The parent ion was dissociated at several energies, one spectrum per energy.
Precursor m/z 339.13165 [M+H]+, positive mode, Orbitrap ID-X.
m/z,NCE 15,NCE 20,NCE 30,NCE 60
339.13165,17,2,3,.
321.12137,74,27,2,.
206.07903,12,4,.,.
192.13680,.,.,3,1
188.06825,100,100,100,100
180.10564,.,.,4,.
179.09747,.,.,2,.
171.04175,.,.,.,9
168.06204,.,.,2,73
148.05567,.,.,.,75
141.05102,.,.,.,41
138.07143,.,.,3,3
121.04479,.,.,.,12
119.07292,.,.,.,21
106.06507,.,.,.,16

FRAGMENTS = 321.12137 C17H16F3N2O+; 206.07903 C9H11F3NO+; 188.06825 C9H9F3N+; 168.06204 C9H8F2N+; 141.05102 C8H7F2+; 119.07292 C8H9N+; 106.06507 C7H8N+
FORMULA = C17H17F3N2O2
SMILES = Cc1ccc(NC(=O)NCC(O)c2ccc(C(F)(F)F)cc2)cc1
